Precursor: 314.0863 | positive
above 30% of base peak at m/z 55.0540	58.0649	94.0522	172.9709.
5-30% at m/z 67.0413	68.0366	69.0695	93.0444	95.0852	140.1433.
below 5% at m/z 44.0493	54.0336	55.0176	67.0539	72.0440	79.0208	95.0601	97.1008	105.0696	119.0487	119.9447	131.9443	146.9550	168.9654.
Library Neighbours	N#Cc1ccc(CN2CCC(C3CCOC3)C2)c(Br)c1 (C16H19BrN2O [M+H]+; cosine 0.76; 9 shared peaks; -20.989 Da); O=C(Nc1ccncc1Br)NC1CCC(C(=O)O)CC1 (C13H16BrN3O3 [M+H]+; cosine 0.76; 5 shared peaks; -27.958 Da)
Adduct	[M+H]+
Neutral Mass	313.0790
Formula	C13H20BrN3O
Smiles	CC(C(=O)NCCC1CCCC1)n1cc(Br)cn1
Instrument	Orbitrap ID-X
Collision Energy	NCE 60
